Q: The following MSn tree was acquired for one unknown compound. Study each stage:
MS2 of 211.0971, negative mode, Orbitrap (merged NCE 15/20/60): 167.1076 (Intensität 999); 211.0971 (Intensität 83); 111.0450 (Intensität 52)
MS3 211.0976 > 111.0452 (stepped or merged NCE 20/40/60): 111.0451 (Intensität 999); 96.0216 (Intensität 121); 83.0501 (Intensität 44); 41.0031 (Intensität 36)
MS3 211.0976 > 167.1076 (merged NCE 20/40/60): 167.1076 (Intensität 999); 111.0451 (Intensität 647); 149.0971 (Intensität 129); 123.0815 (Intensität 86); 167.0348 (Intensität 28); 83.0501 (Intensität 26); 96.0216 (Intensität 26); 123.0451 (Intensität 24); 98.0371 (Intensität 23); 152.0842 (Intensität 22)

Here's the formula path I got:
C11H15O4- -(C5H8O2)-> C6H7O2-
C11H15O4- -(CO2)-> C10H15O2-
How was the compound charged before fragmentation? [M-H]-
MolecularFormula: C11H16O4
Report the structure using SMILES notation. CC(=CC(=O)O)C=C(C)CC(C)C(=O)O
